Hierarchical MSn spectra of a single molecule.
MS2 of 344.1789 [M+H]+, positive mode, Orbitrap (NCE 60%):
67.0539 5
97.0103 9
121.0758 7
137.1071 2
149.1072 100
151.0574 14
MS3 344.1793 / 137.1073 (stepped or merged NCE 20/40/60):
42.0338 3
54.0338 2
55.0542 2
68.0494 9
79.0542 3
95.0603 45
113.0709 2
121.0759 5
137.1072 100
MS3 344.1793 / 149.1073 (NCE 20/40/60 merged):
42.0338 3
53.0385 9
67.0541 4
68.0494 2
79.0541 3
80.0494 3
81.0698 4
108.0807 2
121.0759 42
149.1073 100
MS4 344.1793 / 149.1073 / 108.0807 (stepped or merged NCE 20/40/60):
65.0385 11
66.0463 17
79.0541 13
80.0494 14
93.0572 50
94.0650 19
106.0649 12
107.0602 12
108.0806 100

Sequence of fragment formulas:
C19H26N3OS+, minus C11H13NOS gives C8H13N2+
C19H26N3OS+, minus C10H13NOS gives C9H13N2+, minus C2H3N gives C7H10N+
What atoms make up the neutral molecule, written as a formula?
C19H25N3OS
Compound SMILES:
Cn1nc(CNC(=O)C2(c3cccs3)CCCC2)c2c1CCCC2
